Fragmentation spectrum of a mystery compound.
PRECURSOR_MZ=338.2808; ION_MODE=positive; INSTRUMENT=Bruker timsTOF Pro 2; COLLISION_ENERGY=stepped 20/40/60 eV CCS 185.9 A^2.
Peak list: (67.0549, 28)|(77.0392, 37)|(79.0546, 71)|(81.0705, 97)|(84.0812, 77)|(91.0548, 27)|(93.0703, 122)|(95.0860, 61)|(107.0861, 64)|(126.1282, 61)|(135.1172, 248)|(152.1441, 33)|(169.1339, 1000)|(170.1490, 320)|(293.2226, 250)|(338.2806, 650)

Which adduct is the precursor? [M+H]+
Best-fit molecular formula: C19H35N3O2
Give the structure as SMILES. CN(C)C1CCCC(NC(=O)N2CC(O)CC2C2CCCCC2)C1
